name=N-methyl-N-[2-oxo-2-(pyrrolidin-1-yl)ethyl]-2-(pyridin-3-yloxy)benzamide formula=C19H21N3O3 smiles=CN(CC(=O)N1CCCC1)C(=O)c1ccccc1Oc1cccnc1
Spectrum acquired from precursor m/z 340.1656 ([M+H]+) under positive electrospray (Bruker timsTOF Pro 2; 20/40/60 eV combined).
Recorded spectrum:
strong (>30%): 198.057 [C12H8NO2+] 269.093 [C15H13N2O3+]
medium (5-30%): 115.055 170.061 [C11H8NO+]
weak (<5%): 142.066 [C10H8N+] 241.098 [C14H13N2O2+]
Ion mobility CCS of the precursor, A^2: 177.4
